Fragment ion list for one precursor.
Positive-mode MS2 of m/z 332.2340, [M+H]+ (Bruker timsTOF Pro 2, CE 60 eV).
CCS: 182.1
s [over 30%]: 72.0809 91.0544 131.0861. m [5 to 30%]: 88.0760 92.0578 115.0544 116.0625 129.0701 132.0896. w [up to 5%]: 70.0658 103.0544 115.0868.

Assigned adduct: [M+H]+. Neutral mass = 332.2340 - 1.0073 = 331.2267 Da.
The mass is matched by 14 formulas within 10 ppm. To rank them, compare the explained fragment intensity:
C19H29N3O2 +2.3 ppm, 97%
C24H29N -9.9 ppm, 88%
C12H26FN9O +6.9 ppm, 51%
C14H27F2N7 -8.7 ppm, 46%
C17H28F3N3 +9.6 ppm, 46%
The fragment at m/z 88.0760 argues against C24H29N, since only C19H29N3O2 gives a fit, namely C4H10NO+.
In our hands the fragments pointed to C19H29N3O2: +2.3 ppm, RDBE 7.
Main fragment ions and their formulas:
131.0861 C10H11+, loss of C9H19N3O2
129.0701 C10H9+, loss of C9H21N3O2
116.0625 C9H8+, loss of C10H22N3O2
91.0544 C7H7+, loss of C12H23N3O2; benzyl/tropylium
72.0809 C4H10N+, loss of C15H20N2O2
Which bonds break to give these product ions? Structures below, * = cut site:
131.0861 *C1CCCc2ccccc21
129.0701 *C1CCCc2ccccc21
116.0625 *CCCc1ccccc1*
91.0544 *Cc1ccccc1*
Compound: 1-[2-methyl-2-(morpholin-4-yl)propyl]-3-(1,2,3,4-tetrahydronaphthalen-1-yl)urea. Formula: C19H29N3O2. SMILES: CC(C)(CNC(=O)NC1CCCc2ccccc21)N1CCOCC1.
